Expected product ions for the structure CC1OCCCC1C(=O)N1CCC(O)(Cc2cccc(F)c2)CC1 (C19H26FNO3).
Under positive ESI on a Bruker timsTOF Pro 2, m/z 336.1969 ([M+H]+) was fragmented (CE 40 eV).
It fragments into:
m/z 79.055=6 [C6H7+] 81.070=20 [C6H9+] 82.066=13 [C5H8N+] 99.081=25 [C6H11O+] 109.046=20 [C7H6F+] 126.056=9 147.061=46 [C10H8F+] 149.077=14 [C10H10F+] 150.072=30 [C9H9FN+] 160.069=9 [C11H9F+] 163.093=23 [C11H12F+] 175.093=35 [C12H12F+] 192.119=100 [C12H15FN+] 236.145=10 [C14H19FNO+] 300.176=5 [C19H23FNO+] 318.187=10 [C19H25FNO2+]
